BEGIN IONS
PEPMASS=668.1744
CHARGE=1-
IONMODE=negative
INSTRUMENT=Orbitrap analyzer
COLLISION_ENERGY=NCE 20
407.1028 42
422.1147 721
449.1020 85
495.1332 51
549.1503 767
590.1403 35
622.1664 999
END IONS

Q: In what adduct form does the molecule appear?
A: [M+HCOO]-
Q: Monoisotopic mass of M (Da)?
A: 623.1762
Q: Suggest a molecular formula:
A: C29H27F2N7O5S
Q: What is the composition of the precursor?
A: C30H28F2N7O7S-
Q: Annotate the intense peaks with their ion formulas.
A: 622.1664 C29H26F2N7O5S-
Q: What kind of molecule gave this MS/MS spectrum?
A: Benzenoids > Benzene and substituted derivatives > N-phenylureas
Q: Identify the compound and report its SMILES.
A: c12c(CN(C)C)c(-c3ccc(NC(=O)NOC)cc3)sc1n(Cc1c(F)cccc1F)c(=O)n(-c1ccc(OC)nn1)c2=O
Q: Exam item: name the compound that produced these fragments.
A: Relugolix
